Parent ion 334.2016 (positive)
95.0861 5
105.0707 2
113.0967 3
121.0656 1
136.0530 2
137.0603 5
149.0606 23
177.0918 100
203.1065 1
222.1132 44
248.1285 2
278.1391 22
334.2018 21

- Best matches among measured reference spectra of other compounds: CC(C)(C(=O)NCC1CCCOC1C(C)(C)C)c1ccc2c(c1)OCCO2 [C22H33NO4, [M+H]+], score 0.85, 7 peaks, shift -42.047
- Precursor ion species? [M+H]+
- Which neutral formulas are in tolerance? C19H27NO4 (+0.9 ppm), C17H32FNS2 (-5.1 ppm), C12H24FN7O3 (+5.6 ppm); 21 CHNOPSFCl formulas within 10 ppm
- Predicted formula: C19H27NO4
- MS2 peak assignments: 222.1132 C12H16NO3+; 177.0918 C11H13O2+; 149.0606 C9H9O2+
- What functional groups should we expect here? amide, benzene ring
- Annotation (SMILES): C1CC(NC(=O)C(C)(C)c2ccc3c(c2)OCCO3)CC(C)(C)O1
- Instrument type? Bruker timsTOF Pro 2
- Energy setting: stepped 20/40/60 eV
- CCS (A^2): 182.0
